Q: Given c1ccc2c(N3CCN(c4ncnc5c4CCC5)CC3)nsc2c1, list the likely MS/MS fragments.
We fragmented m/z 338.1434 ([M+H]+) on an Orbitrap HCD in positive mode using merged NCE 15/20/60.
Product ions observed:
107.0602=25 C6H7N2+
135.0915=83
162.1024=474 C9H12N3+
177.0480=103 C9H9N2S+
203.0636=139 C11H11N2S+
338.1430=1000 C18H20N5S+
